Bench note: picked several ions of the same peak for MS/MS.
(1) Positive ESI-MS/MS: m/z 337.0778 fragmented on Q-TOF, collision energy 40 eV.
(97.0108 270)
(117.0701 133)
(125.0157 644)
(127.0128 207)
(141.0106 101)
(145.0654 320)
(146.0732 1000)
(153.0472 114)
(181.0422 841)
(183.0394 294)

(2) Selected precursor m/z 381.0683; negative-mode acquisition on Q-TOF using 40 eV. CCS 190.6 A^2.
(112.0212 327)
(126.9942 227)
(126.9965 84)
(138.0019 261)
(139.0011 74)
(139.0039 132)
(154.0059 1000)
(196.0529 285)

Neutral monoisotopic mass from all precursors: 336.0705 from 337.0778 as [M+H]+, 336.0701 from 381.0683 as [M+HCOO]-.
Question: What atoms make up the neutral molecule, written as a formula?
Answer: C16H17ClN2O2S
Question: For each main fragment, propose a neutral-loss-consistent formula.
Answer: from the [M+H]+ precursor, 181.0422 C10H10ClO+; 145.0654 C10H9O+; 125.0157 C7H6Cl+; 117.0701 C9H9+; 97.0108 C5H5S+
Question: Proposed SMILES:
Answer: O=C(NCc1ccsc1)NC1CCCOc2cc(Cl)ccc21
